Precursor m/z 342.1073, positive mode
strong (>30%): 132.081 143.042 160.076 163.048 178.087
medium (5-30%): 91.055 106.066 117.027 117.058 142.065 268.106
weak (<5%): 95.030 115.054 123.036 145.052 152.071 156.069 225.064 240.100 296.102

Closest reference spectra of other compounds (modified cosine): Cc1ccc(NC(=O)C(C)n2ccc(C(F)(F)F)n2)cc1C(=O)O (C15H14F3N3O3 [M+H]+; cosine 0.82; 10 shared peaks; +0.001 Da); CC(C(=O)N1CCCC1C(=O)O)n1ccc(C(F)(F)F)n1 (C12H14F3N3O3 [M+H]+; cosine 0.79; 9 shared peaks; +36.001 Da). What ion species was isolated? [M+H]+. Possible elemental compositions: C17H15N3O5 (-3.4 ppm), C15H14F3N3O3 (+3.8 ppm), C21H15N3S (+4.0 ppm), C10H20F5N3S2 (-5.4 ppm); 78 CHNOPSFCl formulas within 10 ppm. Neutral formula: C15H14F3N3O3. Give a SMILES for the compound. CC(C(=O)Nc1cccc(CC(=O)O)c1)n1ccc(C(F)(F)F)n1. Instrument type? Bruker timsTOF Pro 2. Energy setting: 40 eV. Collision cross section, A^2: 169.7.
